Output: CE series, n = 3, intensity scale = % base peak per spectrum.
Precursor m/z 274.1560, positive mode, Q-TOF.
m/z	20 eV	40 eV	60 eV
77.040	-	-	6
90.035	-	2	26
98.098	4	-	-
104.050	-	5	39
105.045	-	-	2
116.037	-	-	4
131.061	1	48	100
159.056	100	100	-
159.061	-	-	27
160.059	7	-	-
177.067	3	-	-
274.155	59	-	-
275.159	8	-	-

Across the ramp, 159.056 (C9H7N2O+) is the base peak at the low end and 131.061 (C8H7N2+) at the high end.
Q: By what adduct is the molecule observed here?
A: [M+H]+
Q: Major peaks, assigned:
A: 159.056 C9H7N2O+; 131.061 C8H7N2+; 104.050 C7H6N+; 90.035 C6H4N+
Q: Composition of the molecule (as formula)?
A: C15H19N3O2
Q: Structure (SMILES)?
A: Cc1nc2c(C(=O)N3CCC(CO)CC3)cccc2[nH]1
Q: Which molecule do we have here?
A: [1-(2-methyl-1H-1,3-benzodiazole-4-carbonyl)piperidin-4-yl]methanol
